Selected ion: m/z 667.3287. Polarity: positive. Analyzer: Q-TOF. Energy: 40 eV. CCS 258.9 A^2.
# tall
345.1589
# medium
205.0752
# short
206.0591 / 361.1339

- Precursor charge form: [2M+Na]+
- Neutral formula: C17H23FN2O3
- Equivalents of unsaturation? 7
- Candidate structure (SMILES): CN(C)c1ccc(C(=O)NC2(CC(=O)O)CCCCC2)c(F)c1
